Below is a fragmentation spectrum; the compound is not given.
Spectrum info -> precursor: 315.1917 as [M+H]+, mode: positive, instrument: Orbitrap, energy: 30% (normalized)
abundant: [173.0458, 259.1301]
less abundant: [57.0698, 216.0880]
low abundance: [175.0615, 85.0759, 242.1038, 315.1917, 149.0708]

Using [M+H]+, the arithmetic 315.1917 - 1.0073 gives 314.1844 Da for M.
Searched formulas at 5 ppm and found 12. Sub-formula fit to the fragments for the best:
C12H27FN2O6 -2.8 ppm, 96%
C16H22N6O -3.5 ppm, 100%
C8H24ClFN10 -4.4 ppm, 99%
Rather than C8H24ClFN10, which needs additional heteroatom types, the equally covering C16H22N6O is selected (-3.5 ppm, RDBE 9).
Sub-formulas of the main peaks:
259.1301 C12H15N6O+, loss of butene (C4H8)
216.0880 C10H10N5O+, loss of C6H13N
175.0615 C8H7N4O+, loss of C8H16N2
173.0458 C8H5N4O+, loss of C8H18N2
57.0698 C4H9+, loss of C12H14N6O; butyl cation
What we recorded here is 1-tert-butyl-4-[6-(1H-1,2,4-triazol-3-yl)pyridine-3-carbonyl]piperazine, with formula C16H22N6O and SMILES CC(C)(C)N1CCN(C(=O)c2ccc(-c3nc[nH]n3)nc2)CC1.
